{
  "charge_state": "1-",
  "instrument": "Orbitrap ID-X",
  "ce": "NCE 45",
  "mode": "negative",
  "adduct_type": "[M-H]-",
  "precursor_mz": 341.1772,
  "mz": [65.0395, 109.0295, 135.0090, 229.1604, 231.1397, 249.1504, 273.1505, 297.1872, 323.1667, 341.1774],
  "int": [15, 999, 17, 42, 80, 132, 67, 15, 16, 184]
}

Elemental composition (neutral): C21H26O4. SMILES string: O=C(CCCCCCCCc1ccc(O)cc1)c1c(O)cccc1O. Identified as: Malabaricone B.
